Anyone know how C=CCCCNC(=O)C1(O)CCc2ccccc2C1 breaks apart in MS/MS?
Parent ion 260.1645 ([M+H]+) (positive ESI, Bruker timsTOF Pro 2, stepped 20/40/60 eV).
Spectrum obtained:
| m/z | rel. int. | ion |
|---|---|---|
| 131.0865 | 100 | C10H11+ |
| 91.0551 | 25 | C7H7+ |
| 129.0704 | 19 | C10H9+ |
| 128.0628 | 9 | C10H8+ |
| 157.0655 | 7 | C11H9O+ |
| 260.1651 | 7 | C16H22NO2+ |
| 116.0628 | 6 | C9H8+ |
| 112.0764 | 6 | C6H10NO+ |
| 242.1545 | 6 | C16H20NO+ |
| 70.0664 | 5 | C4H8N+ |
| 115.0553 | 4 | C9H7+ |
| 127.0549 | 3 | C10H7+ |
| 86.0971 | 3 | C5H12N+ |
| 84.0816 | 2 | C5H10N+ |
